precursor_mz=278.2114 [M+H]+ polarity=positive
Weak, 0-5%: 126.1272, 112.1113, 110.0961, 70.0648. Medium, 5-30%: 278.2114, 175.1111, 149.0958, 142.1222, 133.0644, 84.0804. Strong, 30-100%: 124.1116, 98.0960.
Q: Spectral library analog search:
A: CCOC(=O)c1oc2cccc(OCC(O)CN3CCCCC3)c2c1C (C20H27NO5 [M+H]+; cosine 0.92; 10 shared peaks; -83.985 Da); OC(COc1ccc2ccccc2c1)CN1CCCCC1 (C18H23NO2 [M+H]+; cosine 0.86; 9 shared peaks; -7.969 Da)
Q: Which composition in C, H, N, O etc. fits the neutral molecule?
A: C17H27NO2
Q: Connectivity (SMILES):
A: c1cc(CCC)ccc1OCC(O)CN1CCCCC1
Q: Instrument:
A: Orbitrap ID-X
Q: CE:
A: NCE 45
